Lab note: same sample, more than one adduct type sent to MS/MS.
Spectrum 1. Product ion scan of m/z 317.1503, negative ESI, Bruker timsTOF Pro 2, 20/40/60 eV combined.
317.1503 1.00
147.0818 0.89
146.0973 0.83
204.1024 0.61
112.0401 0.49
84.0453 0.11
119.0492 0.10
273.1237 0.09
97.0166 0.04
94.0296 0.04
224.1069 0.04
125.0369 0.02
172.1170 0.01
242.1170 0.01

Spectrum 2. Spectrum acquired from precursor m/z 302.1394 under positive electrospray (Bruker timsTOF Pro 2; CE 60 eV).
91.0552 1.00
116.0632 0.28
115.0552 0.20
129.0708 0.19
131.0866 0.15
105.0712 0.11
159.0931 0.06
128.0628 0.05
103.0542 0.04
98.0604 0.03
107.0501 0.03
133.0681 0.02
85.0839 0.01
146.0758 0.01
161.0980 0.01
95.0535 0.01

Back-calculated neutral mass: 318.1576 from 317.1503 as [M-H]-, 318.1587 from 302.1394 as [M+H-NH3]+.
Elemental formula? C17H22N2O4
Annotated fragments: from the [M+H-NH3]+ precursor, 131.0866 C10H11+, 129.0708 C10H9+, 116.0632 C9H8+, 115.0552 C9H7+, 91.0552 C7H7+
Q: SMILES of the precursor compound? NC(=O)C1(NC(=O)COc2ccc3c(c2)CCCC3)CC(O)C1
